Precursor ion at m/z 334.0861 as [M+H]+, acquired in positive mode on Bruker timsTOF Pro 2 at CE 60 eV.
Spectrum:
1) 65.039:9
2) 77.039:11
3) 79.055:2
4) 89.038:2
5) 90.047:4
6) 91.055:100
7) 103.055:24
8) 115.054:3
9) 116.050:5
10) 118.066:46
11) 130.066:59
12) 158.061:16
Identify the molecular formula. C15H15N3O4S
Major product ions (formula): 130.066 C9H8N+, 118.066 C8H8N+, 91.055 C7H7+
Substructure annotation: sulfone; benzene ring
Propose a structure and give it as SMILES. O=S(=O)(CC)Cc1noc(-c2cc(-c3ccc(C)cc3)no2)n1
